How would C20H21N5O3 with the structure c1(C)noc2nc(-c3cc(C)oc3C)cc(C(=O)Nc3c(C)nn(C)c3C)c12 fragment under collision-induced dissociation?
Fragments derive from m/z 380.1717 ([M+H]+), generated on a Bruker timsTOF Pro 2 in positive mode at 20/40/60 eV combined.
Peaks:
(380.172 1000) <C20H22N5O3+>
(227.081 36) <C13H11N2O2+>
(213.066 40) <C12H9N2O2+>
(186.065 36)
(124.088 37) <C6H10N3+>
(109.077 285) <C6H9N2+>
(106.029 158)
(78.034 131) <C5H4N+>
